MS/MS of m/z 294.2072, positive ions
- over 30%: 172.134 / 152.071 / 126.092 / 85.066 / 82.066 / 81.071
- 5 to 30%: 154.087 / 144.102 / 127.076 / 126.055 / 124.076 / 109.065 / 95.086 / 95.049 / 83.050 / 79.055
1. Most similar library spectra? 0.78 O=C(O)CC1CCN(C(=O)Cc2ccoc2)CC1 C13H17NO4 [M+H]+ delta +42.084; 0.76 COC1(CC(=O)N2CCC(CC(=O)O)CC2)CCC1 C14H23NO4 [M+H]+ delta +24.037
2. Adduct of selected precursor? [M+H]+
3. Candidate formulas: C14H28FNO4 (-1.1 ppm), C17H27NO3 (+2.8 ppm), C15H24FN5 (-5.6 ppm), C12H28ClN5O (+5.7 ppm), C10H24FN7O2 (+8.1 ppm); 10 CHNOPSFCl formulas within 10 ppm
4. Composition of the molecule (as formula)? C17H27NO3
5. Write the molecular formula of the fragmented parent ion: C17H28NO3+
6. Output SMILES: C(C(=O)N1CCC(CC(=O)OCC)CC1)C1=CCCCC1
7. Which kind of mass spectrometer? Bruker timsTOF Pro 2
8. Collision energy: 40 eV
9. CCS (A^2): 177.2
